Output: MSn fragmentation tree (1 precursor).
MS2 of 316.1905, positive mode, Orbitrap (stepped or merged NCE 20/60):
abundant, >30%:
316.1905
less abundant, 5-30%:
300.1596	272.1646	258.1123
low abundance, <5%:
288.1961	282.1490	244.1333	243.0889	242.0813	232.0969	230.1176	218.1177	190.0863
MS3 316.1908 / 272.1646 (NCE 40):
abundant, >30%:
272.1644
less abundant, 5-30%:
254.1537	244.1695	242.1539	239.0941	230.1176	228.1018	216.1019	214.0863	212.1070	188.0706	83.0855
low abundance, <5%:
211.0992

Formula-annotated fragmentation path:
C19H26NO3+, minus C2H4O gives C17H22NO2+
Ion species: [M+H]+. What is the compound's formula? C19H25NO3. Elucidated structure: C(C(C)C)C1CN2CCc3cc(OC)c(OC)cc3C2=CC1=O.
